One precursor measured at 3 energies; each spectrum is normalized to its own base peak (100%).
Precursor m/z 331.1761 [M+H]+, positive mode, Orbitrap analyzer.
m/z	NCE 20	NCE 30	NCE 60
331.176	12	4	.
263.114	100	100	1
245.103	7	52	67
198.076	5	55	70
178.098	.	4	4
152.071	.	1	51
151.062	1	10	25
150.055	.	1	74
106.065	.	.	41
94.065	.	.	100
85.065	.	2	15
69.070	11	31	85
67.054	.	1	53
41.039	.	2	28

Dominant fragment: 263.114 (C12H15N4O3+) at low energy, 94.065 (C6H8N+) at high energy.
- Peak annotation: 263.114 C12H15N4O3+, 245.103 C12H13N4O2+, 152.071 C8H10NO2+, 150.055 C8H8NO2+, 106.065 C7H8N+, 94.065 C6H8N+, 85.065 C5H9O+, 69.070 C5H9+
- Composition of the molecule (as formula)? C17H22N4O3
- Which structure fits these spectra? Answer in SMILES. CC(C1CC1)n1nccc1NC(=O)c1coc(C2CCOCC2)n1
- Library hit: N-[1-(1-cyclopropylethyl)-1H-pyrazol-5-yl]-2-(oxan-4-yl)-1,3-oxazole-4-carboxamide
